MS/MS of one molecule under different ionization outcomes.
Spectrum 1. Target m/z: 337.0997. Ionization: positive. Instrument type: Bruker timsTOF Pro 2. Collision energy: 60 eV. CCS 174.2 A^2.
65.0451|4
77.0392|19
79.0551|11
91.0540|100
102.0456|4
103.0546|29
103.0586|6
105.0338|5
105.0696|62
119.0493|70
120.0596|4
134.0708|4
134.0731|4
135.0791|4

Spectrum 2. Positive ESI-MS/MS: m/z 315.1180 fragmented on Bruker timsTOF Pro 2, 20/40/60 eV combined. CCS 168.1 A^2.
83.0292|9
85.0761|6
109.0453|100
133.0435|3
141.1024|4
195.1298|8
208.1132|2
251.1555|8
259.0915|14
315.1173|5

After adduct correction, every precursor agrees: 314.1105 from 337.0997 as [M+Na]+, 314.1107 from 315.1180 as [M+H]+.
{"formula": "C14H19FN2O3S", "fragments": "from the [M+H]+ precursor, 259.0915 C11H16FN2O2S+; 141.1024 C7H13N2O+; 109.0453 C7H6F+; 85.0761 C4H9N2+", "smiles": "N1(S(=O)(=O)Cc2cccc(F)c2)CCN(C(=O)CC)CC1"}
